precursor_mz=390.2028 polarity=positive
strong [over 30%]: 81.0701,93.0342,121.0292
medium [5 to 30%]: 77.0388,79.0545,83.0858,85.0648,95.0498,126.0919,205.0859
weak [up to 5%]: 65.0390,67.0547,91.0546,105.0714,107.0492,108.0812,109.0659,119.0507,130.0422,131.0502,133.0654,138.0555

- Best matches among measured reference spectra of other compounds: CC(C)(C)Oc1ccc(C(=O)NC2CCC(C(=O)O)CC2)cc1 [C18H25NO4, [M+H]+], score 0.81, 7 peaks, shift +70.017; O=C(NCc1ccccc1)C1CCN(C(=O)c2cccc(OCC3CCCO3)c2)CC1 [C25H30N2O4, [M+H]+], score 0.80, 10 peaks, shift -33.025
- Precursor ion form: [M+H]+
- Candidate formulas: C21H31N3S2 (-1.1 ppm), C20H27N3O5 (+1.2 ppm), C18H26F3N3O3 (+7.4 ppm), C22H29FNO2P (+9.1 ppm), C16H29FN5O3P (-9.5 ppm); 74 CHNOPSFCl formulas within 10 ppm
- Molecular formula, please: C20H27N3O5
- Translate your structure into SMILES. NC(=O)NC(=O)C1CCC(NC(=O)c2cccc(OCC3CCCO3)c2)CC1
- Instrument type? Bruker timsTOF Pro 2
- Which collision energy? 60 eV
- CCS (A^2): 195.3
